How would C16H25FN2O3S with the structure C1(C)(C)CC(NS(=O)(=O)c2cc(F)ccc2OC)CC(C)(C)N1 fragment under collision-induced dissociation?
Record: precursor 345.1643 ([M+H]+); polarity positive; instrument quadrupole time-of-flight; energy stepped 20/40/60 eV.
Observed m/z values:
77.0388	5
81.0703	3
83.0730	4
84.0810	2
95.0296	15
97.0453	11
123.1177	5
140.1443	31
141.0355	5
189.0016	10
272.0755	24
345.1649	100
CCS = 177.1
